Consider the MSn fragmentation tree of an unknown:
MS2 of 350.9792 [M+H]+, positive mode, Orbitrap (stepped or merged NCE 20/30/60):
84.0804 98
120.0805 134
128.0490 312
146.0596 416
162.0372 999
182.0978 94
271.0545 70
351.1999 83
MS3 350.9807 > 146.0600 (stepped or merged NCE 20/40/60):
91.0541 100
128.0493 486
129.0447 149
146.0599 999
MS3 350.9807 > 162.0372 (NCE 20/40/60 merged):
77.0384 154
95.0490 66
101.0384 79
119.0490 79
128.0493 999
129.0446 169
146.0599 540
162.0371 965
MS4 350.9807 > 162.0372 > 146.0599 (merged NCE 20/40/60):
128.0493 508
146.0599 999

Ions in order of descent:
C14H12BrN2O2S+ -(C5H4BrNO2)-> C9H8NS+
1. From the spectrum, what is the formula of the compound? C14H11BrN2O2S
2. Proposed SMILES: O=C(NC(=S)N1CCc2ccccc21)c1ccc(Br)o1
